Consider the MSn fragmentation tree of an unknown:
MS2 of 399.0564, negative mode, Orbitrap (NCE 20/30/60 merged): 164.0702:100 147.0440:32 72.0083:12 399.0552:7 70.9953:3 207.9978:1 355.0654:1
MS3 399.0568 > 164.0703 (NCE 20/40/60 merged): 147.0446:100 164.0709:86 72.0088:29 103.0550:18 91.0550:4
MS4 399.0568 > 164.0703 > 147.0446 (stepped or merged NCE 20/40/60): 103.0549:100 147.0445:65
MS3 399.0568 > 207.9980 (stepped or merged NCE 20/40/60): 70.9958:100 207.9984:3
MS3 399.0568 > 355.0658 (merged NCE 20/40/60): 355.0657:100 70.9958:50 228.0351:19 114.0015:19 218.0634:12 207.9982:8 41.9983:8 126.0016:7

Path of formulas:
C20H16ClN2O3S- -(C10H9NO3)-> C10H7ClNS-
C20H16ClN2O3S- -(CO2)-> C19H16ClN2OS-
Q: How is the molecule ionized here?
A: [M-H]-
Q: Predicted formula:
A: C20H17ClN2O3S
Q: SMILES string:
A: O=C(Cc1csc(-c2ccc(Cl)cc2)n1)NC(Cc1ccccc1)C(=O)O
